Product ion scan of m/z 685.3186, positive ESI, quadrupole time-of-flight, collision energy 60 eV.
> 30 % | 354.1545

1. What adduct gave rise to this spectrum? [2M+Na]+
2. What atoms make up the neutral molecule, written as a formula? C16H21N5O3
